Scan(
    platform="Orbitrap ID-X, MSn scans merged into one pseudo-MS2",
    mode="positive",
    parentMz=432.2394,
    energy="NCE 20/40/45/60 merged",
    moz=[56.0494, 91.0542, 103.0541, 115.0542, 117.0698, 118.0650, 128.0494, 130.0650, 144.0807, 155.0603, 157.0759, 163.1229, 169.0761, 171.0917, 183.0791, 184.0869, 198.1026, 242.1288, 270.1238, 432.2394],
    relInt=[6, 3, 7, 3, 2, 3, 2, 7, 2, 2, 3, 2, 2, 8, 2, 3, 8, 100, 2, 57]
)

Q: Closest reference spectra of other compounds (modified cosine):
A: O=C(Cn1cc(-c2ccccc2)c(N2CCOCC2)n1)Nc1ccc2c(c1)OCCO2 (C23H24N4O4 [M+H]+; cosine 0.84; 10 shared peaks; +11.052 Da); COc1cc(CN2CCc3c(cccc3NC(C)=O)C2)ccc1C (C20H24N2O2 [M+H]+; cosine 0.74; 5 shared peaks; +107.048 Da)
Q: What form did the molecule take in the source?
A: [M+H]+
Q: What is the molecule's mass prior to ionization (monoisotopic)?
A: 431.2321
Q: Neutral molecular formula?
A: C25H29N5O2
Q: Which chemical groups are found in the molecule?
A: amide; aniline nitrogen; benzene ring; piperazine; morpholine; pyrazole
Q: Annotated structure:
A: O=C(Cn1cc(-c2ccccc2)c(N2CCOCC2)n1)N1CCN(c2ccccc2)CC1
